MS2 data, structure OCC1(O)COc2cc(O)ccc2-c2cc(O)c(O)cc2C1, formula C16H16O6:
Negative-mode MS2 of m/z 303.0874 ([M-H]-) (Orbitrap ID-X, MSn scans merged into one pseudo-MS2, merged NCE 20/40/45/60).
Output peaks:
41.003 4 C2HO-
109.029 9 C6H5O2-
159.045 5 C10H7O2-
159.081 3 C11H11O-
172.053 5 C11H8O2-
189.055 4 C11H9O3-
199.040 4 C12H7O3-
203.071 4 C12H11O3-
211.040 5 C13H7O3-
212.048 5 C13H8O3-
213.056 12 C13H9O3-
214.027 5 C12H6O4-
215.035 9 C12H7O4-
216.043 20 C12H8O4-
228.043 13 C13H8O4-
229.050 24 C13H9O4-
230.058 27 C13H10O4-
231.066 100 C13H11O4-
243.066 38 C14H11O4-
303.086 51 C16H15O6-
